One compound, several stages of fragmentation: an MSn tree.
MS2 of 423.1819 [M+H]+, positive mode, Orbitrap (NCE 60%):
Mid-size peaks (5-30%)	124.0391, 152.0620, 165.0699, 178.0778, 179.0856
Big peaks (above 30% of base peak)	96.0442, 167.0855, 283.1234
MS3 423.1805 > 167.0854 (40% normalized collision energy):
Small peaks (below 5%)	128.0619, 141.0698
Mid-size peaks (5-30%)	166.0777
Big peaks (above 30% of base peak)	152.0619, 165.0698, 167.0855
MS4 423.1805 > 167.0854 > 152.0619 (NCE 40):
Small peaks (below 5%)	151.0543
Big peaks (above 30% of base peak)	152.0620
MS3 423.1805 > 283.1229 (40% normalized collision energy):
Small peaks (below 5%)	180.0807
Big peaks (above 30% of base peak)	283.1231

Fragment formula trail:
C26H23N4O2+ -(C6H8N2O2)-> C20H15N2+
Question: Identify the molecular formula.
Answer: C26H22N4O2
Question: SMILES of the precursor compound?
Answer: c1(C(NC(=O)c2ccccn2)C(NC(=O)c2ccccn2)c2ccccc2)ccccc1
